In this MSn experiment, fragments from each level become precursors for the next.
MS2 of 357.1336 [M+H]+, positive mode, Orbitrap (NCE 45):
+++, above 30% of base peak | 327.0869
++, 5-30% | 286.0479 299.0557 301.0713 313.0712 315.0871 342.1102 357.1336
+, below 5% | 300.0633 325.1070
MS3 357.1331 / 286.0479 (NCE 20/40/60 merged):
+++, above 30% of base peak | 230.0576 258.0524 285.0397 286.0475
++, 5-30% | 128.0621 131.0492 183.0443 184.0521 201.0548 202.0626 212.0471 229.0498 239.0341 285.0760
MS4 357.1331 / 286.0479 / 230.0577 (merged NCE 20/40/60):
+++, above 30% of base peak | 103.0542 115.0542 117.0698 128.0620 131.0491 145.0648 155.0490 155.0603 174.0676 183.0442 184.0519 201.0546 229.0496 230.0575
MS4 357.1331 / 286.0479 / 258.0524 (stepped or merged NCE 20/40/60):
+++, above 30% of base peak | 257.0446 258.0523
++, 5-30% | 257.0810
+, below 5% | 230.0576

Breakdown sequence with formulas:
C20H21O6+, minus C5H11 gives C15H10O6+, minus C2O2 gives C13H10O4+
C20H21O6+, minus C5H11 gives C15H10O6+, minus CO gives C14H10O5+
{"formula": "C20H20O6", "smiles": "COC1=C(O)c2c(O)c3c(c4c(C)cc(O)c(c24)C1=O)OC(C)C3(C)C", "name": "(+/-)-Deoxyherqueinone"}
